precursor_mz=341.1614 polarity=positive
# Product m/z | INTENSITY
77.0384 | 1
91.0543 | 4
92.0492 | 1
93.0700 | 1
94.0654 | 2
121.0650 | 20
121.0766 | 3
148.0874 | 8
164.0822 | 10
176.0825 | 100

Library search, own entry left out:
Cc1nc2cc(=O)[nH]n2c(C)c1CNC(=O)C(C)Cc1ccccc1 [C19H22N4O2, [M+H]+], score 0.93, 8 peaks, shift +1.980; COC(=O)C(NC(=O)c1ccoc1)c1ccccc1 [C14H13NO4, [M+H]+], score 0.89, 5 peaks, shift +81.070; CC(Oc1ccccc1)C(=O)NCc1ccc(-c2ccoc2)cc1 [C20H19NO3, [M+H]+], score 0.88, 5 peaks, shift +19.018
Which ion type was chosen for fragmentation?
[M+H]+
Suggest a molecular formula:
C18H20N4O3
Formula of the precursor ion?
C18H21N4O3+
Which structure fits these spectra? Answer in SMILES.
COc1ccccc1CC(=O)NCc1c(C)nc2cc(=O)[nH]n2c1C
Which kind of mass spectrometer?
Bruker timsTOF Pro 2
Which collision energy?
40 eV
Collision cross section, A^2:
177.3
